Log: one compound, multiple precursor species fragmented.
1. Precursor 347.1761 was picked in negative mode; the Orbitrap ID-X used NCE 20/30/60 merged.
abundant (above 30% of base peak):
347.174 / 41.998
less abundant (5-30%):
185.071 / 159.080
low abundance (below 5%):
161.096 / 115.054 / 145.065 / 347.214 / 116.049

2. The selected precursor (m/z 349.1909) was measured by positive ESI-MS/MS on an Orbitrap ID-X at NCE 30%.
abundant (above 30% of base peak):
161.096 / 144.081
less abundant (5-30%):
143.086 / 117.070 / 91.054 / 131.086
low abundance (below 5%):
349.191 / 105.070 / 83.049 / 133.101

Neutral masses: 348.1834 from 347.1761 as [M-H]-; 348.1836 from 349.1909 as [M+H]+.
- Anyone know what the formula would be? C22H24N2O2
- Annotated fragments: from the [M+H]+ precursor, 161.096 C11H13O+, 144.081 C10H10N+, 143.086 C11H11+, 117.070 C9H9+, 91.054 C7H7+
- What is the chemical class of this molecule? Organoheterocyclic compounds > Indoles and derivatives > Indoles
- Best-matching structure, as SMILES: O=C(NCCc1c[nH]c2ccccc12)C1(c2ccccc2)CCOCC1
